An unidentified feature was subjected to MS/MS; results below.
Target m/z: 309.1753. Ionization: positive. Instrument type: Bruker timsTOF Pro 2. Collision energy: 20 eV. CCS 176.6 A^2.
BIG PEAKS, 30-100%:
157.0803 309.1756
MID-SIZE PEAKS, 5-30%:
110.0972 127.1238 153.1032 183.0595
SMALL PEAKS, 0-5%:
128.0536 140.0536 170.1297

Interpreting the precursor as [M+H]+ gives M = 309.1753 - 1.0073, i.e. 308.1680 Da.
With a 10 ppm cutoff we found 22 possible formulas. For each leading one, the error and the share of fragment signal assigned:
C12H25FN4O2S -0.7 ppm, 78%
C13H29N2O2PS -2.3 ppm, 76%
C15H24N4OS +3.1 ppm, 100%
C13H26FN2O3P +4.9 ppm, 69%
Since C15H24N4OS explains more fragment intensity than any rival, it was chosen (+3.1 ppm, RDBE 6).
Can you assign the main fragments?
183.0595 C8H11N2OS+, loss of C7H14N2
157.0803 C7H13N2S+, loss of C8H12N2O
153.1032 C8H13N2O+, loss of C7H12N2S
127.1238 C7H15N2+, loss of C8H10N2OS
110.0972 C7H12N+, loss of C8H13N3OS
Here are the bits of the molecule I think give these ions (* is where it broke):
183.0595 *C(=O)NCCc1ncc(CC)s1
157.0803 *NCCc1ncc(CC)s1
153.1032 *C(=O)NC1CC12CCNCC2
127.1238 *NC1CC12CCNCC2
The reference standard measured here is 3-{6-azaspiro[2.5]octan-1-yl}-1-[2-(5-ethyl-1,3-thiazol-2-yl)ethyl]urea, C15H24N4OS, CCc1cnc(CCNC(=O)NC2CC23CCNCC3)s1.
